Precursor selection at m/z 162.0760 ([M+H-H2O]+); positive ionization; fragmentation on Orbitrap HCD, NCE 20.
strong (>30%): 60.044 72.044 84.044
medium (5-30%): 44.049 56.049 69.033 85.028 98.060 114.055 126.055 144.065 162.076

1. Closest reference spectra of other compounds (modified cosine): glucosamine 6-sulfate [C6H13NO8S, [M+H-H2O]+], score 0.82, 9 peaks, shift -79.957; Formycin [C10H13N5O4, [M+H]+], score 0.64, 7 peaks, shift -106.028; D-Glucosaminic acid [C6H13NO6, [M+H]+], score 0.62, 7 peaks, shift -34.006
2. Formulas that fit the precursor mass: C6H13NO5 (-0.5 ppm)
3. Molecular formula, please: C6H13NO5
4. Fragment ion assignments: 84.044 C4H6NO+, 72.044 C3H6NO+, 60.044 C2H6NO+
5. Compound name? Kanosamine
6. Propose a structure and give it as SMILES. NC(C(O)C=O)C(O)C(O)CO
